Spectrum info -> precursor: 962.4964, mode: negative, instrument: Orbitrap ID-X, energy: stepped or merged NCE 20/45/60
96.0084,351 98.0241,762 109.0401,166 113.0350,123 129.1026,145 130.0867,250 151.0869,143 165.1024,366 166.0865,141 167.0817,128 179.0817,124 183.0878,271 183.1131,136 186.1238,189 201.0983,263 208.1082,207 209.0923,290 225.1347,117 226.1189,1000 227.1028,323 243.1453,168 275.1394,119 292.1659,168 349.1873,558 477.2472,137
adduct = [M-H]-
neutral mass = 963.5025
formula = C43H69N11O14
name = Carcinoembryonic Antigen CEA
smiles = CC(C)CC(NC(=O)C(CC(N)=O)NC(=O)C(CC(C)C)NC(=O)C(CC(N)=O)NC(=O)C(C)NC(=O)CNC(=O)C(CO)NC(=O)C(CC(C)C)NC(=O)C(N)Cc1ccc(O)cc1)C(=O)O
